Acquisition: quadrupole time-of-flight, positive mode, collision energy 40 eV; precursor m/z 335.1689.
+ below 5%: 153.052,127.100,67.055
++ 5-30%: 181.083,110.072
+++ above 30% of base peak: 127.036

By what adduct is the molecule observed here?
[M+H]+
Monoisotopic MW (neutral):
334.1605
Which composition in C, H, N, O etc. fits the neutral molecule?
C17H20F2N4O
Structure, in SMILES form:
CCc1nc(CNC(=O)C2(c3cc(F)cc(F)c3)CCCC2)n[nH]1
